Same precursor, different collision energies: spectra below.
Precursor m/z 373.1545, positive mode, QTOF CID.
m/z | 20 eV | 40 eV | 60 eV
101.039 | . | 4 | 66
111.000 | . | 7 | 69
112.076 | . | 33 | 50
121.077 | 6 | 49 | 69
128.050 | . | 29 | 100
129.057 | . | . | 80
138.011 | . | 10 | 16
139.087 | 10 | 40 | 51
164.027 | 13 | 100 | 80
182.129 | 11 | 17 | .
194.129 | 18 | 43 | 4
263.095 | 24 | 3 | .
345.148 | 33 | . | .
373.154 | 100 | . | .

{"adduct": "[M+H]+", "fragments": "194.129 C10H16N3O+; 182.129 C9H16N3O+; 139.087 C7H11N2O+; 121.077 C7H9N2+; 112.076 C6H10NO+; 111.000 C6H4Cl+", "formula": "C18H21ClN6O", "smiles": "Cc1cnn(CC2CN(Cc3cn(-c4ccc(Cl)cc4)nn3)CCO2)c1"}
